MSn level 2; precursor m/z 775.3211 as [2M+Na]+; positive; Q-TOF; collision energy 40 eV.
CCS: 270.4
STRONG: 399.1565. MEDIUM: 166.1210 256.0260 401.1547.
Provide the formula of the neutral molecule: C19H25ClN4O2. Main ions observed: 166.1210 C8H17NNaO+. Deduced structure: Cc1cn(-c2ccccc2Cl)nc1NC(=O)N(C)C1CCC(CO)CC1.
